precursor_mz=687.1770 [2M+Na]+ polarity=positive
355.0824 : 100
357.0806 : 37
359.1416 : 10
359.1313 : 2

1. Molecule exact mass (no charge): 332.0928
2. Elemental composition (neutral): C17H17ClN2O3
3. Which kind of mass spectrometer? Bruker timsTOF Pro 2
4. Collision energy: stepped 20/40/60 eV
5. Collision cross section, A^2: 261.0
